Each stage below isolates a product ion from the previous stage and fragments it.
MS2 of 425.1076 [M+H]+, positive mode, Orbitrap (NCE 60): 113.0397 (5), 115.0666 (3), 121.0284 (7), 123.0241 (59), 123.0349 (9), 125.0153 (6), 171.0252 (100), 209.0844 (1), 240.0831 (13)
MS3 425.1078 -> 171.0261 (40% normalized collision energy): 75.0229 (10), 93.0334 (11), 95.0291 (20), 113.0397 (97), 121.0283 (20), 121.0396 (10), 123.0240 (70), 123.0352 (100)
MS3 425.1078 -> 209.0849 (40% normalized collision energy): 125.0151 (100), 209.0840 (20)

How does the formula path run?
C20H20ClF2N2O4+ -(C12H15ClN2O2)-> C8H5F2O2+
Q: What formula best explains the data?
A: C20H19ClF2N2O4
Q: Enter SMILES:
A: O=C(c1ccccc1OC(F)F)N1CCN(C(=O)C(O)c2ccccc2Cl)CC1
